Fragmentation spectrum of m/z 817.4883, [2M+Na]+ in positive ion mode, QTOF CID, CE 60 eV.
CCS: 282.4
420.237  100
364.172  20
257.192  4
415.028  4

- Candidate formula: C22H31N5O2
- Major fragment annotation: 420.237 C22H31N5NaO2+
